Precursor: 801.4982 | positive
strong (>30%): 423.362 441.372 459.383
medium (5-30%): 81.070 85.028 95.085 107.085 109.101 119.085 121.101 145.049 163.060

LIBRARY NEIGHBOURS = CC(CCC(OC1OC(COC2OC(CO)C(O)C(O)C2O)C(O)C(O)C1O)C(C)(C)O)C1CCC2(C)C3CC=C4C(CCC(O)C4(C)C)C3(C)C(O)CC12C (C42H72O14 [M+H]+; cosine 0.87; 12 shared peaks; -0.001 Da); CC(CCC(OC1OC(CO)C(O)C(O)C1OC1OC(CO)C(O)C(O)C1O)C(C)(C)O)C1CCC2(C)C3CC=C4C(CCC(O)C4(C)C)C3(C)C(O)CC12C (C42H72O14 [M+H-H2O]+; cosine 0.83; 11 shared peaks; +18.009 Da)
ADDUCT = [M+H]+
FORMULA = C42H72O14
NAME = Mogroside II-A2
SMILES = CC(CCC(O)C(C)(C)O)C1CCC2(C)C3CC=C4C(CCC(OC5OC(COC6OC(CO)C(O)C(O)C6O)C(O)C(O)C5O)C4(C)C)C3(C)C(O)CC12C
INSTRUMENT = Orbitrap ID-X, MSn scans merged into one pseudo-MS2
COLLISION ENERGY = merged NCE 15/20/40/60
